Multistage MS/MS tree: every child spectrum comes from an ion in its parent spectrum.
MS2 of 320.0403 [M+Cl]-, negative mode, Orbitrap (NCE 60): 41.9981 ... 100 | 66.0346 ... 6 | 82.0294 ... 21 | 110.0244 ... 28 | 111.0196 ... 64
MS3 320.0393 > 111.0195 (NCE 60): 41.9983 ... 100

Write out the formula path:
C9H11ClN5O6- -(C5H8ClN3O4)-> C4H3N2O2-
FORMULA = C9H11N5O6
SMILES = [N-]=[N+]=NC1(CO)OC(n2ccc(=O)[nH]c2=O)C(O)C1O
